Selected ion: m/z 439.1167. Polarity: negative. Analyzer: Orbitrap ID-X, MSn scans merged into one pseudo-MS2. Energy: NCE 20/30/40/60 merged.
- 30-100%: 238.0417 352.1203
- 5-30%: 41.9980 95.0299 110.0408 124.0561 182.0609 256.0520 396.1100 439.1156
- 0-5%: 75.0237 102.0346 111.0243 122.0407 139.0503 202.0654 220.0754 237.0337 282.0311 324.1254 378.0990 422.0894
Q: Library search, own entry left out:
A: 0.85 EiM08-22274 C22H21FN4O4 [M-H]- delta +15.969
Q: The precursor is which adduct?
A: [M-H]-
Q: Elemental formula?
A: C22H21ClN4O4
Q: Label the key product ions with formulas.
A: 396.1100 C21H19ClN3O3-, 352.1203 C20H19ClN3O-, 41.9980 CNO-
